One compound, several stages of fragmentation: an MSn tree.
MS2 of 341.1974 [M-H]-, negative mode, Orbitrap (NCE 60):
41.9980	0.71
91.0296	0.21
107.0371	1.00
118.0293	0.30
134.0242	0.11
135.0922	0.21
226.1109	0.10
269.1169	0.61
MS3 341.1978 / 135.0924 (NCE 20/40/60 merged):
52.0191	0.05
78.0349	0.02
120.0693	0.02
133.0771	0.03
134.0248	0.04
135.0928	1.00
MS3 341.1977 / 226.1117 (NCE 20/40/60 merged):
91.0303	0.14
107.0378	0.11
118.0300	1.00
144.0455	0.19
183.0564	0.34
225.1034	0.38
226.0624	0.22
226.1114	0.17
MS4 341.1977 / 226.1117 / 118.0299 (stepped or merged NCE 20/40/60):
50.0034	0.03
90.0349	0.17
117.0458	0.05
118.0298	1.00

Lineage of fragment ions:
C19H25N4O2-, minus C11H14N2O2 gives C8H11N2-
C19H25N4O2-, minus C5H11N2O gives C14H14N2O-, minus C7H10N gives C7H4NO-
- Based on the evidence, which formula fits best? C19H26N4O2
- Write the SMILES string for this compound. CN(C)CCOc1ccc(NC(=O)c2n[nH]c3c2CCCCC3)cc1
